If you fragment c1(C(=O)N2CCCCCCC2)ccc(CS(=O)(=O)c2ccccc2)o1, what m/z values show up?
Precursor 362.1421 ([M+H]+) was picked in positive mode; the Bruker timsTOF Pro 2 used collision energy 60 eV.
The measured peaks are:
81.034 100 C5H5O+
108.021 14 C6H4O2+
80.026 9 C5H4O+
95.049 5 C6H7O+
112.113 4 C7H14N+
221.141 3 C13H19NO2+
96.045 3 C5H6NO+
192.139 2 C12H18NO+
CCS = 186.6
